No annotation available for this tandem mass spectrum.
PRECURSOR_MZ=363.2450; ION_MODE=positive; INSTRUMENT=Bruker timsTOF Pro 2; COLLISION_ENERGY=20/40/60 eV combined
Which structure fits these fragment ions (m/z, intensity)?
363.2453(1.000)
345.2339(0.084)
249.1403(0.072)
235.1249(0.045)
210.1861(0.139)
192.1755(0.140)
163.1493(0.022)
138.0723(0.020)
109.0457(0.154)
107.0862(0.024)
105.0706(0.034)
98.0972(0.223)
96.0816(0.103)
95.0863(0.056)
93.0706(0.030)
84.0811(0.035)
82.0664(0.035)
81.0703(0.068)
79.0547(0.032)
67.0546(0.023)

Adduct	[M+H]+
Neutral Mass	362.2370
Neutral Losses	H2O (water) to 345.2339
Formula	C21H31FN2O2
Groups	amide; alcohol; tertiary amine; benzene ring; piperidine; aryl fluoride
Smiles	CC1CCC(O)C(C2CCCCN2CC(=O)NCc2ccccc2F)C1
Name	N-[(2-fluorophenyl)methyl]-2-[2-(2-hydroxy-5-methylcyclohexyl)piperidin-1-yl]acetamide
